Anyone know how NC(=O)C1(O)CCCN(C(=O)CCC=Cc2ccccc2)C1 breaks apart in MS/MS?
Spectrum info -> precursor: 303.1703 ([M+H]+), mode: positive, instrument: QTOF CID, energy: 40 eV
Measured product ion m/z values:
high [above 30% of base peak]:
100.0765 [C5H10NO+] 117.0709 [C9H9+] 145.0982 [C6H13N2O2+]
mid [5-30%]:
115.0549 [C9H7+] 110.0608 [C6H8NO+] 91.0550 [C7H7+] 116.0716 [C5H10NO2+] 84.0820 [C5H10N+] 127.0878 [C6H11N2O+] 131.0864 [C10H11+]
low [below 5%]:
128.0716 [C6H10NO2+] 82.0660 [C5H8N+]
